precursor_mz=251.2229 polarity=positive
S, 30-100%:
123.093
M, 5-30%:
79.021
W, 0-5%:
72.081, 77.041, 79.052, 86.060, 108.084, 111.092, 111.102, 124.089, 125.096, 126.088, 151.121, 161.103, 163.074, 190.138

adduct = [M+H]+
neutral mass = 250.2157
formula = C14H26N4
fragments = 124.089 C6H10N3+, 123.093 C7H11N2+
smiles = CCN1CCC(CNCc2c(C)nn(C)c2C)C1
instrument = Bruker timsTOF Pro 2
collision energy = stepped 20/40/60 eV
ccs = 156.9
